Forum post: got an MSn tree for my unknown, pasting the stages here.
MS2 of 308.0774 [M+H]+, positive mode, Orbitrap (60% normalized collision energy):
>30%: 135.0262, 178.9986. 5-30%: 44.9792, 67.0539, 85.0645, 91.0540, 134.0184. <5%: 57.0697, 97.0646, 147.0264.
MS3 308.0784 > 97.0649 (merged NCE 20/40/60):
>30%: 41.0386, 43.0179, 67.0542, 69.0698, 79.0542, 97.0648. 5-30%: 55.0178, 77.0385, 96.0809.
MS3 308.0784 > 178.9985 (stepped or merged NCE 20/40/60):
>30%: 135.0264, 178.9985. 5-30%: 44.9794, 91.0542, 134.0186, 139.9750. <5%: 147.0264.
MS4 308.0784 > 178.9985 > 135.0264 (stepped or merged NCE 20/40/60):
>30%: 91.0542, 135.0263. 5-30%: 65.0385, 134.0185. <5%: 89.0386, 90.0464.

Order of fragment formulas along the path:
C15H18NO2S2+ -(C9H9NOS2)-> C6H9O+
C15H18NO2S2+ -(C6H11NO2)-> C9H7S2+ -(CS)-> C8H7S+
Formula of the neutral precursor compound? C15H17NO2S2. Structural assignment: O=C(NCc1cc(-c2ccsc2)cs1)C1CCOCC1.
